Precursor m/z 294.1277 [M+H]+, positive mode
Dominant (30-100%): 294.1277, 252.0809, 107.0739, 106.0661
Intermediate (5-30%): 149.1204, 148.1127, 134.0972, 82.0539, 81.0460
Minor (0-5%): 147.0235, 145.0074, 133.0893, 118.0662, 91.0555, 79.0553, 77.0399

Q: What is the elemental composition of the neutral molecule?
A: C14H19N3O2S
Q: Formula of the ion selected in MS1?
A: C14H20N3O2S+
Q: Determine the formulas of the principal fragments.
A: 252.0809 C11H14N3O2S+; 149.1204 C10H15N+; 148.1127 C10H14N+; 134.0972 C9H12N+; 107.0739 C7H9N+; 106.0661 C7H8N+; 82.0539 C4H6N2+; 81.0460 C4H5N2+
Q: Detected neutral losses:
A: C3H6 (propene) to 252.0809
Q: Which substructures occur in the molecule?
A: aniline nitrogen, sulfonamide, benzene ring, pyrazole
Q: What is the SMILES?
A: n1(C)cc(S(=O)(=O)N(c2ccccc2C)C(C)C)cn1
Q: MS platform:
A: Bruker timsTOF Pro 2
Q: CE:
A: stepped 20/40/60 eV
